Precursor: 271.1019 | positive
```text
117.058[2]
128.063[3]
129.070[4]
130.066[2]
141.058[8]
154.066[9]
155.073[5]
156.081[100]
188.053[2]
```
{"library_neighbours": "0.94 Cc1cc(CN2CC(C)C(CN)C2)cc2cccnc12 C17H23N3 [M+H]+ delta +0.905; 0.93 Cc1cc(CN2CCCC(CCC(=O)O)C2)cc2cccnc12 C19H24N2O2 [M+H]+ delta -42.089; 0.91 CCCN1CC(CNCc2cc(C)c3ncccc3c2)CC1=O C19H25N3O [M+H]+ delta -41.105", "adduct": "[M+H]+", "neutral_mass": "270.0939", "formula": "C14H14N4S", "smiles": "Cc1cc(CSc2nncn2C)c2ncccc2c1", "instrument": "Bruker timsTOF Pro 2", "collision_energy": "40 eV", "ccs": "156.3"}
